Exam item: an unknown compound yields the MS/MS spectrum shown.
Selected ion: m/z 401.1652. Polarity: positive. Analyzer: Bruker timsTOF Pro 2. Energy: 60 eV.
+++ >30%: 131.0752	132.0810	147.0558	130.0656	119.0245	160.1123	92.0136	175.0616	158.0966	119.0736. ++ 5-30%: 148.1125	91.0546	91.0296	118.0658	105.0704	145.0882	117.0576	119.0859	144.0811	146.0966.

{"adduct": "[M+H]+", "formula": "C20H24N4O3S", "groups": "secondary amine; sulfonamide; benzene ring; pyridine; piperazine", "smiles": "c1(C2CNCCN2S(=O)(=O)c2cnc3onc(CC)c3c2)ccc(CC)cc1"}
